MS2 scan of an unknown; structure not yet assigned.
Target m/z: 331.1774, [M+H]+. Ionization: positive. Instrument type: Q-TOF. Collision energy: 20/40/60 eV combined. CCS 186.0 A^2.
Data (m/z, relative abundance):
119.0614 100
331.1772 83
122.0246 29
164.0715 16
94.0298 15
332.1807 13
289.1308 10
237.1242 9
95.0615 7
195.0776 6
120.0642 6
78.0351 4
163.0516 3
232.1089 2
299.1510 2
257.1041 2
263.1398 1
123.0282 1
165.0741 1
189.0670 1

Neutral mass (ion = [M+H]+): 331.1774 - 1.0073 = 330.1701 Da.
Got 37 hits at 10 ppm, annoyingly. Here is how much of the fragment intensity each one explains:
C10H22N10OS +0.7 ppm, 94%
C17H22N4O3 +2.8 ppm, 93%
C12H23ClN8O +5.4 ppm, 94%
C11H23N8O2P +6.0 ppm, 93%
C10H19FN10O2 +7.5 ppm, 94%
Parsimony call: C17H22N4O3 (+2.8 ppm, RDBE 9) beats C10H22N10OS, which covers the fragments equally but needs more heteroatom kinds.
What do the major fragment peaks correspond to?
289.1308 C14H17N4O3+, loss of propene (C3H6)
237.1242 C12H17N2O3+, loss of C5H6N2
164.0715 C9H10NO2+, loss of C8H13N3O
122.0246 C6H4NO2+, loss of C11H19N3O
119.0614 C7H7N2+, loss of C10H16N2O3
95.0615 C5H7N2+, loss of C12H16N2O3
94.0298 C5H4NO+, loss of C12H19N3O2
Annotated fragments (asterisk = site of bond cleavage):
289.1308 *Oc1cc(C(=O)N2CC(OC)CC2c2ncc[nH]2)ccn1
237.1242 *C(CN(*)C(=O)c1ccnc(OC(C)C)c1)OC
164.0715 *C(=O)c1ccnc(OC(C)C)c1
122.0246 *Oc1cc(C(*)=O)ccn1
In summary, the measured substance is COC1CC(c2ncc[nH]2)N(C(=O)c2ccnc(OC(C)C)c2)C1, of composition C17H22N4O3.
